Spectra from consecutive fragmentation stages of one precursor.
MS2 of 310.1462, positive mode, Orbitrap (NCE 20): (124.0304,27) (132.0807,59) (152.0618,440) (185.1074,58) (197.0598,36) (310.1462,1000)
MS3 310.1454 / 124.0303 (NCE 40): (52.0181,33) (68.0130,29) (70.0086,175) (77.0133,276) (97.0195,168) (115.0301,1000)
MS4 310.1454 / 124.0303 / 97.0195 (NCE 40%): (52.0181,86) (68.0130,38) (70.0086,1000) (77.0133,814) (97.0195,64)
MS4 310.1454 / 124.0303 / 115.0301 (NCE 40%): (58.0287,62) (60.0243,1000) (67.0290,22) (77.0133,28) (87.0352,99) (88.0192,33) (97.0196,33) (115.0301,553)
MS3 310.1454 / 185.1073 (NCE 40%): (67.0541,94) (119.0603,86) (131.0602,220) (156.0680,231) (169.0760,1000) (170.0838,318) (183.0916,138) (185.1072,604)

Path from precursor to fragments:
C17H17FN5+, minus C12H14N2 gives C5H3FN3+, minus CHN gives C4H2FN2+
C17H17FN5+, minus C5H4FN3 gives C12H13N2+
- So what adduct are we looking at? [M+H]+
- Identify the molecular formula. C17H16FN5
- Propose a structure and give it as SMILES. n1c(C2CC2)n(C2CN(c3ncc(F)cn3)C2)c2ccccc12
